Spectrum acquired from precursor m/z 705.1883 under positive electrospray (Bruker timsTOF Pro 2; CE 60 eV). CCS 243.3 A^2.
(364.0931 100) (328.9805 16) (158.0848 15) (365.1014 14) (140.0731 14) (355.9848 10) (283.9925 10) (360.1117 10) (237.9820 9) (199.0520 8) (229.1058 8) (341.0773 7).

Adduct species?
[2M+Na]+
What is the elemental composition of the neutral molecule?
C15H17F2N3O2S
Unsaturation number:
8
Please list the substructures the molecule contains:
aniline nitrogen, sulfonamide, benzene ring, imidazole, aryl fluoride
Connectivity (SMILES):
CC1CCCc2nc(S(=O)(=O)N(C)c3ccc(F)c(F)c3)cn21
